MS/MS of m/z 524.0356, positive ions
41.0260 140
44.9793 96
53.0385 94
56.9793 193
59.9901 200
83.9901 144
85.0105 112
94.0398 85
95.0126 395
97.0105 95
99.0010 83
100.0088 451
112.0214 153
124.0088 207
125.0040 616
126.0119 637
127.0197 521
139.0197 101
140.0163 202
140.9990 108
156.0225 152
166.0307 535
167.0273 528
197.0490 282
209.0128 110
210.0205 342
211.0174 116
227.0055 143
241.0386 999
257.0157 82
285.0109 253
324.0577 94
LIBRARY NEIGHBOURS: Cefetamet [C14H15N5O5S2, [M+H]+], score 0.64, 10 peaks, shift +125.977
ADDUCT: [M+H]+
FORMULA: C19H17N5O7S3
CLASS: Beta lactams
SMILES: CON=C(C(=O)NC1C(=O)N2C(C(=O)O)=C(CSC(=O)c3ccco3)CSC12)c1csc(N)n1
NAME: Ceftiofur
INSTRUMENT: Orbitrap ID-X, MSn scans merged into one pseudo-MS2
COLLISION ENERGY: stepped or merged NCE 20/30/40/60
